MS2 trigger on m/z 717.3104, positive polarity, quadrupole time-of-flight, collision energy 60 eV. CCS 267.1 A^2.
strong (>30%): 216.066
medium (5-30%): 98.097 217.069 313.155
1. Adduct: [2M+H]+
2. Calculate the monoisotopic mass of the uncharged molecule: 358.1529
3. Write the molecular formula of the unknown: C19H22N2O5
4. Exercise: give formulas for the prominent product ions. 313.155 C18H21N2O3+, 216.066 C12H10NO3+, 98.097 C6H12N+
5. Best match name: 1-{4-[(2,5-dioxopyrrolidin-1-yl)methyl]benzamido}cyclohexane-1-carboxylic acid
6. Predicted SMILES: O=C(NC1(C(=O)O)CCCCC1)c1ccc(CN2C(=O)CCC2=O)cc1
